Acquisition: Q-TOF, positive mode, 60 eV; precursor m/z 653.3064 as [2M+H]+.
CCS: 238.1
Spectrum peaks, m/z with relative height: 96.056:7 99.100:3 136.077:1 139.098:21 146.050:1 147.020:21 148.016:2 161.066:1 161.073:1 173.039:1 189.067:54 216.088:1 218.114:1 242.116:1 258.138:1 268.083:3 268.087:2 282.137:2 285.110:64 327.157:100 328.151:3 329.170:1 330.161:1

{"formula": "C16H18N6O2", "groups": "amide, pyridine", "smiles": "CCCc1noc2ncc(C(=O)N3CCn4c(C)nnc4C3)cc12", "name": "5-{3-methyl-5H,6H,7H,8H-[1,2,4]triazolo[4,3-a]pyrazine-7-carbonyl}-3-propyl-[1,2]oxazolo[5,4-b]pyridine"}
